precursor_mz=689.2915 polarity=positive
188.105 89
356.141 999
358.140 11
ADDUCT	[2M+Na]+
FORMULA	C17H23N3O2S
NAME	3-[(2,5-dimethyl-1,3-thiazol-4-yl)methyl]-1-(2-hydroxyethyl)-1-[(4-methylphenyl)methyl]urea
SMILES	Cc1sc(C)nc1CNC(=O)N(CCO)Cc1ccc(C)cc1
INSTRUMENT	Bruker timsTOF Pro 2
COLLISION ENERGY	stepped 20/40/60 eV
CCS	248.7
